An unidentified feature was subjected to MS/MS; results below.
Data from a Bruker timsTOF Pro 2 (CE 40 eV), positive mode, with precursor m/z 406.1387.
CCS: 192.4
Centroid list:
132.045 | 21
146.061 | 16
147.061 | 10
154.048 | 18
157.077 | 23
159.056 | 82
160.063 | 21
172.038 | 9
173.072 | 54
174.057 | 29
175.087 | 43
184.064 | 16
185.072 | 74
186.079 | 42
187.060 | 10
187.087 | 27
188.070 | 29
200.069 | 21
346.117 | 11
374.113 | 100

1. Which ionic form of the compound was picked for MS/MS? [M+H]+
2. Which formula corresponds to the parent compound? C20H18F3N3O3
3. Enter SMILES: COCc1nc2cc(NC3CCN(c4ccccc4C(F)(F)F)C3=O)ccc2o1
